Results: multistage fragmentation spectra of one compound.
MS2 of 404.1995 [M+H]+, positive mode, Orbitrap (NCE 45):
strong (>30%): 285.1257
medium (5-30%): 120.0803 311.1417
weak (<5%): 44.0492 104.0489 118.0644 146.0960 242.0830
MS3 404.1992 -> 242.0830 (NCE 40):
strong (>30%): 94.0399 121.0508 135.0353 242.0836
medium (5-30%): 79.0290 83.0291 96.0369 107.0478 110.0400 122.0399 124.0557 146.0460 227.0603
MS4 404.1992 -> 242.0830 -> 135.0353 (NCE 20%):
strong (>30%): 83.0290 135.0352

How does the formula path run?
C22H23FN7+ -(C10H14N2)-> C12H9FN5+
Formula: C22H22FN7
Smiles: Cn1ncc2c(N3CCN(c4ccccc4)CC3)nc(Nc3cccc(F)c3)nc21
